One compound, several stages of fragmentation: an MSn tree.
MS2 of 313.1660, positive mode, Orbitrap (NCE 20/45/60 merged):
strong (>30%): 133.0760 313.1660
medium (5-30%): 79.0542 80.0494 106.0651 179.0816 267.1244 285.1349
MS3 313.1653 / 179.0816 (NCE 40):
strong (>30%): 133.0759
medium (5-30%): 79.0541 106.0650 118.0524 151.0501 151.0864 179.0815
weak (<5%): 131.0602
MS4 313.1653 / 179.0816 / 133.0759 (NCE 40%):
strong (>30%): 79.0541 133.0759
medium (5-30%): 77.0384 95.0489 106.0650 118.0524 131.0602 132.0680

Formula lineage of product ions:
C17H21N4O2+, minus C8H10N2 gives C9H11N2O2+, minus CH2O2 gives C8H9N2+
adduct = [M+H]+
formula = C17H20N4O2
smiles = n1ccc(CNC(=O)c2ncnc3c2CCCC3)cc1OCC
